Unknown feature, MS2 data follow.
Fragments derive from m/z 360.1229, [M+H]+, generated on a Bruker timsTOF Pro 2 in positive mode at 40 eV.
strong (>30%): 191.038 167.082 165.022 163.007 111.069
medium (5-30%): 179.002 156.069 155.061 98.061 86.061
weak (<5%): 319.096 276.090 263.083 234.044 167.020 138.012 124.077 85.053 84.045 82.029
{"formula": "C17H18ClN5O2", "groups": "tertiary amine, aniline nitrogen, nitrile, benzene ring, morpholine, aryl chloride", "name": "2-chloro-6-{3-[3-(3-methyl-1,2,4-oxadiazol-5-yl)morpholin-4-yl]azetidin-1-yl}benzonitrile", "smiles": "Cc1noc(C2COCCN2C2CN(c3cccc(Cl)c3C#N)C2)n1"}
